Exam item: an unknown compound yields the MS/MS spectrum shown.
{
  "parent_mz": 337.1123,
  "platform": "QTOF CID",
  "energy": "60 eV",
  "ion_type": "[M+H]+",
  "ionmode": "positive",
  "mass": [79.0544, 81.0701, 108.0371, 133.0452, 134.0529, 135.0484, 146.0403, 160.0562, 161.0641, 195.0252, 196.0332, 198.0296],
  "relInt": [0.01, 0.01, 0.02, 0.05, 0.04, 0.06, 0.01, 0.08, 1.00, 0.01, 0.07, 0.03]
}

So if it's [M+H]+, the molecule itself is 337.1123 - 1.0073 = 336.1050 Da.
Accurate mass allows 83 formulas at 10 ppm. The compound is C17H18ClFN2O2 (+2.8 ppm, 9 rings plus double bonds).
Peak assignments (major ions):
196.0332 C10H8ClFN+, loss of C7H11NO2
161.0641 C10H8FN+, loss of C7H11ClNO2
160.0562 C10H7FN+, loss of C7H12ClNO2
135.0484 C8H6FN+, loss of C9H13ClNO2
133.0452 C9H6F+, loss of C8H13ClN2O2
Give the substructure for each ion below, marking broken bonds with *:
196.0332 *CCc1c[nH]c2cc(F)c(Cl)cc12
161.0641 *CCc1c[nH]c2cc(F)c(*)cc12
160.0562 *CCc1c[nH]c2cc(F)c(*)cc12
135.0484 *c1cc2c(*)c[nH]c2cc1F
Result: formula C17H18ClFN2O2, SMILES c1c(Cl)c(F)cc2[nH]cc(CCNC(=O)C3CCOC3C=C)c12
